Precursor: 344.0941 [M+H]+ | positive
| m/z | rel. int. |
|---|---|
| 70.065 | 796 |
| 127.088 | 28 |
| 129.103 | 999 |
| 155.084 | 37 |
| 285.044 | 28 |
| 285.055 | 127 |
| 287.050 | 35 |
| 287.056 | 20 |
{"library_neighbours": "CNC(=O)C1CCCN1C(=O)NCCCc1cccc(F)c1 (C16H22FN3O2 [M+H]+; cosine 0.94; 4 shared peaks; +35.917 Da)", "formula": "C15H19Cl2N3O2", "fragments": "285.055 C13H15Cl2N2O+; 129.103 C6H13N2O+; 70.065 C4H8N+", "diagnostic_ions": "70.065 = pyrrolinium (proline/pyrrolidine immonium)", "smiles": "CNC(=O)C1CCCN1C(=O)NCCc1cc(Cl)cc(Cl)c1", "instrument": "Bruker timsTOF Pro 2", "collision_energy": "stepped 20/40/60 eV", "ccs": "172.8"}
